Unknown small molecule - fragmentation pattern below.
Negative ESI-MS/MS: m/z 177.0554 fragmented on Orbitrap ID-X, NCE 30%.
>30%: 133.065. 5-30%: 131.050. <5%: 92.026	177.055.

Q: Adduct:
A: [M-H]-
Q: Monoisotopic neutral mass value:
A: 178.0630
Q: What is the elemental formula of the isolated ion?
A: C10H9O3-
Q: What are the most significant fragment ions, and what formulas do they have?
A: 133.065 C9H9O-; 131.050 C9H7O-; 92.026 C6H4O-
Q: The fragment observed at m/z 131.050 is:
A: C9H7O-
Q: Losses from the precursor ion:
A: CO2 (carbon dioxide) to 133.065; CH2O2 (formic acid (or H2O + CO)) to 131.050
Q: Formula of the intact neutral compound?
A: C10H10O3
Q: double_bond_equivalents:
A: 6
Q: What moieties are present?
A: carboxylic acid, phenol, benzene ring
Q: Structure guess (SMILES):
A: O=C(O)C1CC1c1cccc(O)c1
